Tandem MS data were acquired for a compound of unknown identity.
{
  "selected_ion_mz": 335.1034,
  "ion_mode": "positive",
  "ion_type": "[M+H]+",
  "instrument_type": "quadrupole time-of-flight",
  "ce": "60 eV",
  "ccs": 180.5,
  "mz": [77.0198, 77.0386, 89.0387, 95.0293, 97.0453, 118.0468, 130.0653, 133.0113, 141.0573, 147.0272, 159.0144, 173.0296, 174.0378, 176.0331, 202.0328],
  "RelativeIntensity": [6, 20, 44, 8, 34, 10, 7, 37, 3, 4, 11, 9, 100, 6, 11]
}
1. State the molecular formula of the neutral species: C17H16F2N2OS
2. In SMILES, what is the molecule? Cc1nc(-c2ccc(C(=O)N3CCC(=C(F)F)CC3)cc2)cs1
